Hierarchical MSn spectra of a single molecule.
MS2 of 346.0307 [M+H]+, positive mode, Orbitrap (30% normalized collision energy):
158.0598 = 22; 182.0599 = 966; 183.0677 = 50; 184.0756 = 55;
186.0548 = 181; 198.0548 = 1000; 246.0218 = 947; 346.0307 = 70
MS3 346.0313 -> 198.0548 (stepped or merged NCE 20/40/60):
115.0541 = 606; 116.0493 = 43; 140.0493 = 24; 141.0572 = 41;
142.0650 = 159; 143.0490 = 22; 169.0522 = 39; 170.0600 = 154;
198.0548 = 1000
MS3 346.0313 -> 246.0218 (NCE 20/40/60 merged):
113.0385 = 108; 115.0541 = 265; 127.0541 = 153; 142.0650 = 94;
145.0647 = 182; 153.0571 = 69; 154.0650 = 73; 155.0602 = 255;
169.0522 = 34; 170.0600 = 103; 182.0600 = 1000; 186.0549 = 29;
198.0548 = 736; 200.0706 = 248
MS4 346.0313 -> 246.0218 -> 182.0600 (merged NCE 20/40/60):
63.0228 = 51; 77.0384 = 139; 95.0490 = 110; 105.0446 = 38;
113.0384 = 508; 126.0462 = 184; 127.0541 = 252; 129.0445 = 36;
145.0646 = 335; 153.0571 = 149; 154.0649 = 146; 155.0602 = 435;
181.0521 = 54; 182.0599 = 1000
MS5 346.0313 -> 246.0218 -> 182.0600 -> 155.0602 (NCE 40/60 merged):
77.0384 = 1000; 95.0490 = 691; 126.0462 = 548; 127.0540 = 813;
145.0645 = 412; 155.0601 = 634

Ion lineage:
C15H12N3O3S2+ -(C3H4N2S)-> C12H8NO3S+ -(O2S)-> C12H8NO+
{"formula": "C15H11N3O3S2", "smiles": "CN1C(=O)c2cccc3c(S(=O)(=O)Nc4nccs4)ccc1c23"}
